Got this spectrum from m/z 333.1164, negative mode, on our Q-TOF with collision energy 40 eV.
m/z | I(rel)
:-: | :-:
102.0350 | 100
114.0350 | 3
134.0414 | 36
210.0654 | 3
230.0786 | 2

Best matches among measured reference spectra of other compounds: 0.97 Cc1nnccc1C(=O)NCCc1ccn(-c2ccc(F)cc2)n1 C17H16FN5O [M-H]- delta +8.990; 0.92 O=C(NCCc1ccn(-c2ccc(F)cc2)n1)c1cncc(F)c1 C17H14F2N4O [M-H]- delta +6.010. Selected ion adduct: [M-H]-. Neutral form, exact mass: 334.1230. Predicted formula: C19H15FN4O. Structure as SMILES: N#Cc1ccc(C(=O)NCCc2ccn(-c3ccc(F)cc3)n2)cc1. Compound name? 4-cyano-N-{2-[1-(4-fluorophenyl)-1H-pyrazol-3-yl]ethyl}benzamide.
